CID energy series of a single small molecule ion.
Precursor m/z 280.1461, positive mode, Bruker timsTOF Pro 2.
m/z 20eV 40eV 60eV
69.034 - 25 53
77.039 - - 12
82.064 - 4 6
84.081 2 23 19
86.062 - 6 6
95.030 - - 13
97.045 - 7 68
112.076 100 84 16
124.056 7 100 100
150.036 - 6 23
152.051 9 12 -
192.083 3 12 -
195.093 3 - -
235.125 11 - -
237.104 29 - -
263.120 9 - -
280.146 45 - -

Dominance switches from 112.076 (C6H10NO+) to 124.056 (C7H7FN+) across the collision energy range.
{"adduct": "[M+H]+", "formula": "C14H18FN3O2", "smiles": "CC1NCCC1C(=O)NC(C(N)=O)c1ccc(F)cc1", "name": "2-(4-fluorophenyl)-2-[(2-methylpyrrolidin-3-yl)formamido]acetamide"}
